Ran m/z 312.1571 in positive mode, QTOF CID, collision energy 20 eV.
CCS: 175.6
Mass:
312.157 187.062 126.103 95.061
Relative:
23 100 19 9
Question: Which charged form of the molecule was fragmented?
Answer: [M+H]+
Question: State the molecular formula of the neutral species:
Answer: C15H17N7O
Question: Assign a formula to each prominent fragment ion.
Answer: 187.062 C9H7N4O+; 126.103 C6H12N3+; 95.061 C5H7N2+
Question: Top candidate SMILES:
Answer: CN(Cc1cnn(C)c1)C(=O)Nc1ccc(-n2cccn2)nc1
